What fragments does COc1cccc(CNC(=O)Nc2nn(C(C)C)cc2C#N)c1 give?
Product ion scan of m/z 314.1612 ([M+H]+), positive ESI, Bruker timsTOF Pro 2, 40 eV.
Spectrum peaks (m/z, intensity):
strong (>30%): 121.0650
medium (5-30%): 91.0545 77.0388
weak (<5%): 106.0416 78.0461
